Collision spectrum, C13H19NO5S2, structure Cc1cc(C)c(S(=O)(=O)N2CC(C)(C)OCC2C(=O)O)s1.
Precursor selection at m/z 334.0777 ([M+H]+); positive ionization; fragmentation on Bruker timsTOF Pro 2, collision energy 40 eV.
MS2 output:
82.0650 56 C5H8N+
84.0806 30 C5H10N+
86.0963 25 C5H12N+
94.0658 18 C6H8N+
98.0181 16 C5H6S+
99.0266 41 C5H7S+
111.0265 64 C6H7S+
114.0914 85 C6H12NO+
127.0217 95
128.0709 100 C6H10NO2+
159.0898 25 C7H13NO3+
174.9891 80 C6H7O2S2+
